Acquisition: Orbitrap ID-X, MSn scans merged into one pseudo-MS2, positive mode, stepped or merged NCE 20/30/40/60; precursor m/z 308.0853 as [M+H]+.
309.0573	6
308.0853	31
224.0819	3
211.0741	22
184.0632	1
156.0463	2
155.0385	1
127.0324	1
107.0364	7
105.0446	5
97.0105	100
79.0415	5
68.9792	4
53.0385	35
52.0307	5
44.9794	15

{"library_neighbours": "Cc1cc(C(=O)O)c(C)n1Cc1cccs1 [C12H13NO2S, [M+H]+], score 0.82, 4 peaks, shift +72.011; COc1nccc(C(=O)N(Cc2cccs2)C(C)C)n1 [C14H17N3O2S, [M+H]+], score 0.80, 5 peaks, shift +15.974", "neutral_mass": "307.0779", "formula": "C17H13N3OS", "groups": "aniline nitrogen, benzene ring, pyridine, thiophene", "name": "2-(pyridin-3-yl)-N-(thiophen-2-ylmethyl)-1,3-benzoxazol-5-amine", "smiles": "c1cncc(-c2nc3cc(NCc4cccs4)ccc3o2)c1"}
